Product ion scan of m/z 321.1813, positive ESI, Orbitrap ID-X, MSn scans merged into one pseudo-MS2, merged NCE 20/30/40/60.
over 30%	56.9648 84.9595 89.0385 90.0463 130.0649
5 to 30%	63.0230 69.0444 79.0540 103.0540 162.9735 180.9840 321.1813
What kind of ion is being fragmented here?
[M+H-H2O]+
Monoisotopic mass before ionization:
338.1855
Formula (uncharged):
C18H22N6O
Key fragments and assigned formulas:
130.0649 C9H8N+, 90.0463 C7H6+, 89.0385 C7H5+
Functional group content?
alcohol, secondary amine, benzene ring, pyrazole
Propose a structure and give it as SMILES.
c1cnn(CC2CC(O)C(NCc3ccc(-n4ccnn4)cc3)C2)c1
